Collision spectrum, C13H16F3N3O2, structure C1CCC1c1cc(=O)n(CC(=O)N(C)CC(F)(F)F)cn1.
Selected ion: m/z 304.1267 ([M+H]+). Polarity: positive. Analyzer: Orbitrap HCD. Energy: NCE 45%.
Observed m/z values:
**+++ (over 30%)** 276.0958, 163.0503, 153.0659, 55.0179, 96.0444, 154.0474
**++ (5 to 30%)** 135.0554, 124.0758, 126.0526, 112.0369, 181.0973, 163.0867, 191.0815, 43.0179, 304.1268
**+ (up to 5%)** 68.0494
